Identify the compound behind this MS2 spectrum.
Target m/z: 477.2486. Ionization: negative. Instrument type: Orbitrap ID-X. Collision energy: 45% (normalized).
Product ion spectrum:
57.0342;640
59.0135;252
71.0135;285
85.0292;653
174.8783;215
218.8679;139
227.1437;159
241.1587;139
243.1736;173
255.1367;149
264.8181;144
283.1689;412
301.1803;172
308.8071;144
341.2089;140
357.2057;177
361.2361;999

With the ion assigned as [M-H]-, the free molecule has mass 477.2486 + 1.0073 = 478.2559.
We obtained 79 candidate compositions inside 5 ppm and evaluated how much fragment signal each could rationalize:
C13H39N10O5PS -0.9 ppm, 84%
C27H39FO4S +1.2 ppm, 87%
C20H31FN10O3 -1.2 ppm, 87%
C26H38O8 -1.7 ppm, 87%
Result: C26H38O8 (-1.7 ppm, RDBE 8). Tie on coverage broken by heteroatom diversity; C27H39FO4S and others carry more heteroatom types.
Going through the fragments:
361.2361 C22H33O4-, loss of C4H4O4
357.2057 C22H29O4-, loss of C4H8O4
283.1689 C19H23O2-, loss of C7H14O6
85.0292 C4H5O2-, loss of C22H32O6
71.0135 C3H3O2-, loss of C23H34O6
59.0135 C2H3O2-, loss of C24H34O6; acetate or sugar cross-ring ion
57.0342 C3H5O-, loss of C23H32O7
Putative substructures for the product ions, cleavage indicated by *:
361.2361 *CC1(C)C(C(C)(C)O)CCC2(C)C3C(=O)OC(*)(C)C(=O)C3(C)C(=C)CC12
357.2057 *CC1(C)C(C(C)(C)O)CCC2(C)C3C(=O)OC(*)(C)C(=O)C3(C)C(=C)CC12
85.0292 *C(*)(C)C(=O)OC
71.0135 *CCC(=O)O
What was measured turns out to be C=C1CC2C(C)(CCC(=O)O)C(C(C)(C)O)CCC2(C)C2C(=O)OC(C)(C(=O)OC)C(=O)C12C, i.e. C26H38O8.
Identify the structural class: Steroids and steroid derivatives / Steroid acids
